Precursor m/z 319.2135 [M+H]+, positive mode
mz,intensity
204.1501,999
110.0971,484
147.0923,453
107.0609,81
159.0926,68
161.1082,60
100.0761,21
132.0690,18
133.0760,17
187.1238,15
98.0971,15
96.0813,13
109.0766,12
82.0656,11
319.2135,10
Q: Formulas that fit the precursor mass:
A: C10H26N10S (-0.1 ppm), C17H26N4O2 (+2.0 ppm), C12H27ClN8 (+4.7 ppm), C16H30O6 (+6.2 ppm), C14H30N4O2S (-8.6 ppm); 13 CHNOPSFCl formulas within 10 ppm
Q: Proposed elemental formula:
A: C17H26N4O2
Q: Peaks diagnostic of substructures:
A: 100.0761 = methylene-morpholinium
Q: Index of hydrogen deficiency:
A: 7
Q: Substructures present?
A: amide; tertiary amine; pyridine; morpholine; pyrrolidine
Q: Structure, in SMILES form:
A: CC(C(=O)N1CCOCC1)N1CCC(CNc2ccccn2)C1
Q: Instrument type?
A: Bruker timsTOF Pro 2
Q: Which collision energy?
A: 40 eV
Q: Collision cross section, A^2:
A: 173.2
